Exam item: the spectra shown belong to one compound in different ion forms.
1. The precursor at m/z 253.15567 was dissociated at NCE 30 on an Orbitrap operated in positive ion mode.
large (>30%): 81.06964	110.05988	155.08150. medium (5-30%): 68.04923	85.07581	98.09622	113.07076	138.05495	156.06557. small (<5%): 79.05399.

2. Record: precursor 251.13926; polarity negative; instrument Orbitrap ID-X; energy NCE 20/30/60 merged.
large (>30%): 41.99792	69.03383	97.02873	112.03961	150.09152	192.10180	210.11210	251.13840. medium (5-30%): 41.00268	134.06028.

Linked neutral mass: 252.1484 from 253.15567 as [M+H]+; 252.1465 from 251.13926 as [M-H]-
Q: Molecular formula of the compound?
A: C13H20N2O3
Q: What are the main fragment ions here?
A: from the [M+H]+ precursor, 155.08150 C7H11N2O2+; 138.05495 C7H8NO2+; 110.05988 C6H8NO+; 98.09622 C6H12N+; 81.06964 C6H9+
Q: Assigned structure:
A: Cc1onc(C)c1CC(=O)NC1(CO)CCCC1
